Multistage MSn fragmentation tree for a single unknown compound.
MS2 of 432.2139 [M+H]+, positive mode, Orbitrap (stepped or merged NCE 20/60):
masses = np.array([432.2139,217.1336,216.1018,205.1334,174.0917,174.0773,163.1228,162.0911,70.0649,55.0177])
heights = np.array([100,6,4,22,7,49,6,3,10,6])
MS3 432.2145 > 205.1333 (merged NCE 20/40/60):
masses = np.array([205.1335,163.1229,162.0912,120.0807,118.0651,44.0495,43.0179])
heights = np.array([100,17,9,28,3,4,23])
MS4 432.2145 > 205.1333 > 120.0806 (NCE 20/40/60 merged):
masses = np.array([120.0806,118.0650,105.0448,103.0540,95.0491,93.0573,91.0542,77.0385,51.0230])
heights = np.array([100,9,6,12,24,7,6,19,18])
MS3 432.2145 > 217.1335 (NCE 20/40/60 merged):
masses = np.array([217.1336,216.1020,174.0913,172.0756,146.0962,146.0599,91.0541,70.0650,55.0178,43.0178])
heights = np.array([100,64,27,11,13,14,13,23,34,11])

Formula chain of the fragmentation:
C23H26N7O2+ -(C11H9N5O)-> C12H17N2O+ -(C4H7NO)-> C8H10N+
C23H26N7O2+ -(C10H9N5O)-> C13H17N2O+
Suggest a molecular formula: C23H25N7O2. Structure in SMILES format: CC(=O)c1ccc(N2CCN(C(=O)C3CN(c4cc(-n5cccn5)ncn4)C3)CC2)cc1.
